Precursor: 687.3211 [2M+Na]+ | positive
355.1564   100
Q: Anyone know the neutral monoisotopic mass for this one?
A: 332.1671
Q: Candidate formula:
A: C17H24N4OS
Q: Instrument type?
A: Bruker timsTOF Pro 2
Q: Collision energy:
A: stepped 20/40/60 eV
Q: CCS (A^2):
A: 254.0
